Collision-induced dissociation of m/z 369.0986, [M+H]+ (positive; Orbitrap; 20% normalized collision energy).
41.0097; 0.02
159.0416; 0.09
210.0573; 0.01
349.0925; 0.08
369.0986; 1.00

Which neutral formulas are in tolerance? C16H15F3N4OS (-1.5 ppm), C21H20O2S2 (+2.3 ppm), C16H12F4N4O2 (+4.6 ppm); 71 CHNOPSFCl formulas within 5 ppm
Molecular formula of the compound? C16H15F3N4OS
Can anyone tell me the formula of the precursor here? C16H16F3N4OS+
Tentative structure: CCCc1cc(=O)nc2[nH]nc(SCc3cccc(C(F)(F)F)c3)n12
